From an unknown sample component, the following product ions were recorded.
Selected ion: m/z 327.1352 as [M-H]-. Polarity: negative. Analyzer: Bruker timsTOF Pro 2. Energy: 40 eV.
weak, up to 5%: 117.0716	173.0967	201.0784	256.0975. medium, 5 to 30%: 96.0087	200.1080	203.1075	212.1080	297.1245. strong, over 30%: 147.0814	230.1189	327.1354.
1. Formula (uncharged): C18H20N2O4
2. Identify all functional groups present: amide, imide, benzene ring
3. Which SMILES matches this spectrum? O=C1CC(N(C(=O)c2cccc(C3CCOC3)c2)C2CC2)C(=O)N1
